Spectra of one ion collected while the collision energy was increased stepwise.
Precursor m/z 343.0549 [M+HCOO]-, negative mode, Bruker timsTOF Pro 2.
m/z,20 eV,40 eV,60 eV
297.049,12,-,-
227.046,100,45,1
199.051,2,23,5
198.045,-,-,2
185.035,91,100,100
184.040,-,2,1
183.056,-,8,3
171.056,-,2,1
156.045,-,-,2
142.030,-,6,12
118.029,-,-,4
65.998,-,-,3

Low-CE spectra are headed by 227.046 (C12H7N2O3-); high-CE spectra are headed by 185.035 (C10H5N2O2-).
Fragments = 297.049 C13H8F3N2O3-; 227.046 C12H7N2O3-; 199.051 C11H7N2O2-; 185.035 C10H5N2O2-
Formula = C13H9F3N2O3
Smiles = O=c1c2oc3ccccc3c2ncn1CC(O)C(F)(F)F
